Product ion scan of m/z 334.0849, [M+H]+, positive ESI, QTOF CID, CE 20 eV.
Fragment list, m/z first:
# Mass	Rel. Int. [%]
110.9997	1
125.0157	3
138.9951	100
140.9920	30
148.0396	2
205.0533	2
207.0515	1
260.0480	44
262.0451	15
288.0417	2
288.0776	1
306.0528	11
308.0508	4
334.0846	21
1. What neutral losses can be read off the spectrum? C2H4 (ethylene) to 306.0528, C3H6O2 (C3H6O2 (methyl acetate or propionic acid)) to 260.0480
2. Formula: C17H16ClNO4
3. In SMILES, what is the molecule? CCOC(=O)COc1cccc(NC(=O)c2cccc(Cl)c2)c1
